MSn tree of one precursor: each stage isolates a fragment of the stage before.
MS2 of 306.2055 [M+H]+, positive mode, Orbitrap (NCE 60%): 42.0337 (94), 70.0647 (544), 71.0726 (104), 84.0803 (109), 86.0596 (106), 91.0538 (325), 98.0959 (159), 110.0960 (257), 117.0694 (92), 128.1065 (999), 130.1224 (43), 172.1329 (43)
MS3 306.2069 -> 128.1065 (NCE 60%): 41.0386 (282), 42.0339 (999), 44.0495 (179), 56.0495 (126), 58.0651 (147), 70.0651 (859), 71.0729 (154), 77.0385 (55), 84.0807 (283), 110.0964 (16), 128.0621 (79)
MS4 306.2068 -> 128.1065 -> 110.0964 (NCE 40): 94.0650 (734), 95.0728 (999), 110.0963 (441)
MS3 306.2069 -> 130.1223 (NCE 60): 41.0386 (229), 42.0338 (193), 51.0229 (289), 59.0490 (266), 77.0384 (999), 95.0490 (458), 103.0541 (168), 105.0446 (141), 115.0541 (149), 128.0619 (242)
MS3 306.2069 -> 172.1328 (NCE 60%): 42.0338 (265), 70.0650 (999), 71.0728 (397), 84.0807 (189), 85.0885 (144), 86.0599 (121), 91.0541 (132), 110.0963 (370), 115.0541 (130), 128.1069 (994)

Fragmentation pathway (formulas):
C18H28NO3+ -(C11H14O2)-> C7H14NO+ -(H2O)-> C7H12N+
C18H28NO3+ -(C11H12O2)-> C7H16NO+
C18H28NO3+ -(C9H10O)-> C9H18NO2+
FORMULA	C18H27NO3
SMILES	c1(CC=C)ccccc1OCC(O)CN1CC(C)OC(C)C1
